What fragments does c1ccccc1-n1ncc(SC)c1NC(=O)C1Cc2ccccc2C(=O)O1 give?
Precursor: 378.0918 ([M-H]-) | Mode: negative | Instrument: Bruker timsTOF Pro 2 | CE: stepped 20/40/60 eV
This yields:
+++ [above 30% of base peak]: 189.037 204.061 [C10H10N3S-] 334.102 [C19H16N3OS-]
++ [5-30%]: 95.978 117.045 173.024 [C10H5O3-] 216.023 [C10H6N3OS-] 319.078 378.091 [C20H16N3O3S-]
+ [below 5%]: 96.986 101.039 [C8H5-] 145.029 [C9H5O2-]
